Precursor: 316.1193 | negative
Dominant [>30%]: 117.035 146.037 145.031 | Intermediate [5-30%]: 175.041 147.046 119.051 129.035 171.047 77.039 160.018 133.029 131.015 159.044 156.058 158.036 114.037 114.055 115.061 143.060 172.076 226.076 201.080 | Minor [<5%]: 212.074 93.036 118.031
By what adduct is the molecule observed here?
[M-H]-
Formulas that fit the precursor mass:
C17H19NO5 (+0.8 ppm), C15H21F2NO2S (+1.5 ppm), C12H22F3NO3S (-2.1 ppm), C16H20N3O2P (-8.6 ppm), C10H19F4N5S (-9.9 ppm); 46 CHNOPSFCl formulas within 10 ppm
Determine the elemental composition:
C17H19NO5
Fragment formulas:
175.041 C10H7O3-; 171.047 C11H7O2-; 147.046 C9H7O2-; 146.037 C9H6O2-; 145.031 C9H5O2-; 129.035 C9H5O-; 119.051 C8H7O-; 117.035 C8H5O-
Which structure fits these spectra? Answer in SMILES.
O=C(O)C1CCCN1C(=O)C1CC1c1ccc2c(c1)OCCO2
Which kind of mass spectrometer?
Bruker timsTOF Pro 2
Which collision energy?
60 eV
Collision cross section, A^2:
185.2
